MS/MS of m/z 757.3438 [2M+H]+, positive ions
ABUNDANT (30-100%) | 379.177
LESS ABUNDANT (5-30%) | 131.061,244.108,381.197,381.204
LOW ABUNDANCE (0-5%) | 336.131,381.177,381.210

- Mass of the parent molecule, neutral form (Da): 378.1692
- Chemical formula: C21H22N4O3
- Which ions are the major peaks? 379.177 C21H23N4O3+; 244.108 C13H14N3O2+; 131.061 C8H7N2+
- Suggested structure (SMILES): COc1cccc(N2CC(C(=O)N(C)Cc3nc4ccccc4[nH]3)CC2=O)c1
- Instrument: Bruker timsTOF Pro 2
- Collision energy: 40 eV
- CCS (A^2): 261.9
